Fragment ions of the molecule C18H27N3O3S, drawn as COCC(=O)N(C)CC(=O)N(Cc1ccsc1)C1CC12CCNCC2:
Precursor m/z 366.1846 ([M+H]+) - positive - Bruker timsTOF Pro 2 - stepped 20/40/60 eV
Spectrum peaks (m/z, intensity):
strong (>30%): 97.011 [C5H5S+] 116.071 [C5H10NO2+] 366.185 [C18H28N3O3S+]
medium (5-30%): 88.076 [C4H10NO+] 108.081 [C7H10N+] 110.097 [C7H12N+] 144.066 [C6H10NO3+] 223.126 [C12H19N2S+]
